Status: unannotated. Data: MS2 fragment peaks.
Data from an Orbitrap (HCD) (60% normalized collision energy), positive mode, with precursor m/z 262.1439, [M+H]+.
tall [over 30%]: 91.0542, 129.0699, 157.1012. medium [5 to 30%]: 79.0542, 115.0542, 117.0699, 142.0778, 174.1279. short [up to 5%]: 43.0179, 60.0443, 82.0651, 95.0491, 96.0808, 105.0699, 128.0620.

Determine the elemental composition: C15H19NO3
Functional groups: carboxylic acid, amide, benzene ring
SMILES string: CC(=O)NC1(C(=O)O)CCC(c2ccccc2)CC1
